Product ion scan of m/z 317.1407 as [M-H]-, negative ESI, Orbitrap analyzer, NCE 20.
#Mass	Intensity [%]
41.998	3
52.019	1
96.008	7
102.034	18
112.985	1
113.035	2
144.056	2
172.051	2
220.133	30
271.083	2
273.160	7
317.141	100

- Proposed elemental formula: C19H18N4O
- Label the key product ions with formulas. 102.034 C7H4N-
- What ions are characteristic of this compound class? 41.998 = cyanate
- Which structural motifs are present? amide; nitrile; benzene ring; imidazole
- Structure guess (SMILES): CC(C)n1cnc2cc(CNC(=O)c3ccc(C#N)cc3)ccc21
- What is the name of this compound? 4-CYANO-N-{[1-(PROPAN-2-YL)-1H-1,3-BENZODIAZOL-5-YL]METHYL}BENZAMIDE
